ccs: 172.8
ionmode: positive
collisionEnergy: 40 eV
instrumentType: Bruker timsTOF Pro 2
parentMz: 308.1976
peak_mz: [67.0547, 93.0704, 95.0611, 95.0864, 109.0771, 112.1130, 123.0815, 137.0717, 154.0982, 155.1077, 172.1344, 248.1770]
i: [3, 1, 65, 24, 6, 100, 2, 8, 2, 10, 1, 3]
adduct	[M+H]+
precursor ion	C16H26N3O3+
formula	C16H25N3O3
smiles	COC(=O)C1(NC(=O)CCc2ccnn2C)CCCCCC1
